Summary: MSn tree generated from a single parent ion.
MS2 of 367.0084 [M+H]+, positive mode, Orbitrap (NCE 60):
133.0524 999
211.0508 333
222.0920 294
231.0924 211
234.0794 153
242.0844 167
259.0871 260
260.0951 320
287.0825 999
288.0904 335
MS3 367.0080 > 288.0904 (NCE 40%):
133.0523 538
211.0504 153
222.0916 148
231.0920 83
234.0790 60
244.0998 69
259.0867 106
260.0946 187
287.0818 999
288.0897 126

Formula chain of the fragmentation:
C18H12BrN2O2+ -(Br)-> C18H12N2O2+
{"formula": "C18H11BrN2O2", "class": "Pyridines and derivatives / Phenylpyridines", "name": "TCS PIM-1 1", "smiles": "N#Cc1c(-c2ccccc2)cc(-c2cc(Br)ccc2O)[nH]c1=O"}
